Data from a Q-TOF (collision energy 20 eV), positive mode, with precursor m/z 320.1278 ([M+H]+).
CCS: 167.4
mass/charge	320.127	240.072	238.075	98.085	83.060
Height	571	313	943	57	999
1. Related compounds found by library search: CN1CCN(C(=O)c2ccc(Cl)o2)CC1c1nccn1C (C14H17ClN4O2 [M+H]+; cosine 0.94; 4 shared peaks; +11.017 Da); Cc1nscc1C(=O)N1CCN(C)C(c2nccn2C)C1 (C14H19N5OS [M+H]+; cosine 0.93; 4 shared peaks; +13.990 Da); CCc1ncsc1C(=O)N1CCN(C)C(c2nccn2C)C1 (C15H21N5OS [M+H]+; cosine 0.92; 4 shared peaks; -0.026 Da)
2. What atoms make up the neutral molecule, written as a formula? C15H18ClN5O
3. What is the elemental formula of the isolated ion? C15H19ClN5O+
4. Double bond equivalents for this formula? 9
5. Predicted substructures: amide, tertiary amine, pyridine, piperazine, imidazole, aryl chloride
6. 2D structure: CN1CCN(C(=O)c2ccncc2Cl)CC1c1nccn1C
